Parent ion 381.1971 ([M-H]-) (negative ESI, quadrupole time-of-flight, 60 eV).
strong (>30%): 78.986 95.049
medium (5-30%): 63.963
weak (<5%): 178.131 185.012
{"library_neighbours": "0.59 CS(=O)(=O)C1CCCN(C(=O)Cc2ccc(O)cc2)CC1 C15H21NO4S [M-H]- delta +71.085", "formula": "C18H30N4O3S", "precursor_ion": "C18H29N4O3S-", "fragments": "95.049 C6H7O-, 78.986 CH3O2S-, 63.963 O2S-", "groups": "sulfone; urea; pyrazole", "smiles": "Cc1cc(NC(=O)NC2CCCCC2S(C)(=O)=O)nn1C1CCCCC1"}
